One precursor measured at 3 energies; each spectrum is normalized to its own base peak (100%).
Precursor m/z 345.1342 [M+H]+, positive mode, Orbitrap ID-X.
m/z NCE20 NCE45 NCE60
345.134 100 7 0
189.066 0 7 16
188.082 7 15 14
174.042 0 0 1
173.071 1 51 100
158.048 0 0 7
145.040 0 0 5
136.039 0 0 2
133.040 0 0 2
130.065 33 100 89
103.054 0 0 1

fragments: 188.082 C10H10N3O+, 130.065 C9H8N+
formula: C20H16N4O2
smiles: CCc1nc2cc(-c3noc(Cc4c[nH]c5ccccc45)n3)ccc2o1
name: 2-ETHYL-5-{5-[(1H-INDOL-3-YL)METHYL]-1,2,4-OXADIAZOL-3-YL}-1,3-BENZOXAZOLE
